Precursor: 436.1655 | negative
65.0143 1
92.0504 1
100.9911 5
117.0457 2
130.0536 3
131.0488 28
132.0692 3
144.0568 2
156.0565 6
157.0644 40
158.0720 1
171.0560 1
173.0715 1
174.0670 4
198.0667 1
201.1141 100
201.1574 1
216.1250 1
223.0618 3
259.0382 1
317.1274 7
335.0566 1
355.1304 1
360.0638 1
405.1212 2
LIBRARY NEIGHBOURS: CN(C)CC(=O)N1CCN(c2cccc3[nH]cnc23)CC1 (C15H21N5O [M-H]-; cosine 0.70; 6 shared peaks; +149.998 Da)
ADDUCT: [M-H]-
NEUTRAL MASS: 437.1731
FORMULA: C22H24ClN7O
GROUPS: amide; secondary amine; aniline nitrogen; benzene ring; piperazine; pyrimidine; aryl chloride
SMILES: c1(Nc2nc(Nc3ccc(N4CCNCC4)cc3)ncc2Cl)ccccc1C(=O)NC
INSTRUMENT: Orbitrap ID-X
COLLISION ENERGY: NCE 60
